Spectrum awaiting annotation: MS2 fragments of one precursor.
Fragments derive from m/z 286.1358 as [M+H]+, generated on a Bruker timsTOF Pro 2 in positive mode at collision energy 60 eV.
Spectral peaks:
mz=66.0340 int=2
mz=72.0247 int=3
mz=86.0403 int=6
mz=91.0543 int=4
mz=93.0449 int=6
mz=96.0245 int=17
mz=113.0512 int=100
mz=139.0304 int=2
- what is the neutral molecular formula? C16H16FN3O
- Can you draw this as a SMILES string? C1(c2ccccc2)CC1CNC(=O)Nc1ccncc1F
